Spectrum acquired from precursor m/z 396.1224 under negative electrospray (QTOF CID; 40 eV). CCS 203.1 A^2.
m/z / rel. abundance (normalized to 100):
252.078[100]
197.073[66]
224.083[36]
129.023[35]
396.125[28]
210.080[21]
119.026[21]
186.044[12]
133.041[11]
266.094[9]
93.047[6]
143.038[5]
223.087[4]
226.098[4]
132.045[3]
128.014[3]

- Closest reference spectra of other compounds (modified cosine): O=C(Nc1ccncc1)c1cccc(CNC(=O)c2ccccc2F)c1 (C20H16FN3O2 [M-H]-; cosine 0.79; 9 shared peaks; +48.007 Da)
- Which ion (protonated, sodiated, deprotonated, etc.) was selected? [M-H]-
- Possible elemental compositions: C20H20ClN5O2 (-2.2 ppm), C15H22F3N3O4S (+3.4 ppm), C25H19NO4 (-4.4 ppm), C18H21F2N3O3S (+6.3 ppm), C15H26Cl2FN5S (+6.7 ppm); 141 CHNOPSFCl formulas within 10 ppm
- Formula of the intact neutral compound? C20H20ClN5O2
- Deduce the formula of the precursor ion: C20H19ClN5O2-
- Anyone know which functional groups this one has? amide; benzene ring; pyridine; pyrazole; aryl chloride
- Which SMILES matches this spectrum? Cc1nn(CC(=O)NCc2ccc(C(=O)Nc3ccncc3)cc2)c(C)c1Cl
